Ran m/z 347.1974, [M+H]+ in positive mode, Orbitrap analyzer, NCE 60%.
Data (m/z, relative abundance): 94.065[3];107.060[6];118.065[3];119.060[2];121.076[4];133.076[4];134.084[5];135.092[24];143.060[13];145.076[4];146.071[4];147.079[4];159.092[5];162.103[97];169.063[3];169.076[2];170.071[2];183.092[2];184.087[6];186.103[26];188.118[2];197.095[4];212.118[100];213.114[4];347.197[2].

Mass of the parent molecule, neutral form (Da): 346.1906
Write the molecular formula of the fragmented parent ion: C20H23N6+
Any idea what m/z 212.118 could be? C13H14N3+
Loss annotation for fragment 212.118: C7H9N3
Write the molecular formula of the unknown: C20H22N6
Anyone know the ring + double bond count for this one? 13
Which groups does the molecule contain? aniline nitrogen; benzene ring; piperazine; pyrimidine
Q: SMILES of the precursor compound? Cc1nc2ccccc2nc1N1CCN(c2ncnc3c2CCC3)CC1
